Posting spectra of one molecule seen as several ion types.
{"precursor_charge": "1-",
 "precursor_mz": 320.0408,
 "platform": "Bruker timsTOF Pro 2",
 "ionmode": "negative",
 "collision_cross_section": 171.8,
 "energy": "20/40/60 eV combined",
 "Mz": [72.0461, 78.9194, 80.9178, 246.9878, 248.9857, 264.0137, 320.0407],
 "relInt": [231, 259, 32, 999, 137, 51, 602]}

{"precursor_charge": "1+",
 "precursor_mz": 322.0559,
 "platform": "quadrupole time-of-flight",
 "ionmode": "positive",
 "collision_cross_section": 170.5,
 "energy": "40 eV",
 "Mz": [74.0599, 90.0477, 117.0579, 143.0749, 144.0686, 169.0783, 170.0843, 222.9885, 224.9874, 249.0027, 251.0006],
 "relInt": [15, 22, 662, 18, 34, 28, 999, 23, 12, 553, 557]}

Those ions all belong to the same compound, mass 321.0481 from 320.0408 as [M-H]-; 321.0486 from 322.0559 as [M+H]+.
Formula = C14H16BrN3O
Fragments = from the [M-H]- precursor, 264.0137 C11H11BrN3-; 246.9878 C11H8BrN2-; 78.9194 Br-; 72.0461 C3H6NO-
Smiles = CCC(=O)NC(C)c1nc(-c2ccc(Br)cc2)c[nH]1
